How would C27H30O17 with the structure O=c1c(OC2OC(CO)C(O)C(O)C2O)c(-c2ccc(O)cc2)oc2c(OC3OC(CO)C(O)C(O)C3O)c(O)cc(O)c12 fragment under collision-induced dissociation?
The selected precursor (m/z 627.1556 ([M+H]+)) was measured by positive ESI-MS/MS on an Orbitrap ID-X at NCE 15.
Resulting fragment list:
dominant (over 30%): 465.1022 [C21H21O12+]
intermediate (5 to 30%): 303.0498 [C15H11O7+]
minor (up to 5%): 85.0278 [C4H5O2+], 145.0489 [C6H9O4+]
